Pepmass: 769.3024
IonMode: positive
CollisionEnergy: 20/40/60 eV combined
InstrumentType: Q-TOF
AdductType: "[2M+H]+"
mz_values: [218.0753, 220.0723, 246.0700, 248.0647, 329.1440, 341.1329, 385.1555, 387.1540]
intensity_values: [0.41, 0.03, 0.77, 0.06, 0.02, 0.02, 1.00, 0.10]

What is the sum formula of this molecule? C17H20N8OS. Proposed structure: Cc1cc2c(N3CCCC3C(=O)N3CCC(c4nn[nH]n4)C3)ncnc2s1.
